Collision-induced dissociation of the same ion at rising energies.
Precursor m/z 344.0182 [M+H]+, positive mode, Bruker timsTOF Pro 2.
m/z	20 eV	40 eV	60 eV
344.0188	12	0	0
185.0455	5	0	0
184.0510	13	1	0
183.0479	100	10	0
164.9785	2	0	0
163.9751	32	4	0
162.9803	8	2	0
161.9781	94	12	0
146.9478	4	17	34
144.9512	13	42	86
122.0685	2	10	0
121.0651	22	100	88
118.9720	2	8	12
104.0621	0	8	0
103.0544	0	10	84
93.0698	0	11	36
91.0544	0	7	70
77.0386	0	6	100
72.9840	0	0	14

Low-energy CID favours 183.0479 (C9H11O2S+), whereas high-energy CID favours 77.0386 (C6H5+).
1. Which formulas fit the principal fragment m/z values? 183.0479 C9H11O2S+; 161.9781 C5H5ClNOS+; 144.9512 C5H2ClOS+; 118.9720 C4H4ClS+; 103.0544 C8H7+; 91.0544 C7H7+; 77.0386 C6H5+
2. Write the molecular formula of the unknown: C14H14ClNO3S2
3. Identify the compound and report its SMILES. CC(NC(=O)c1ccc(Cl)s1)c1ccc(S(C)(=O)=O)cc1
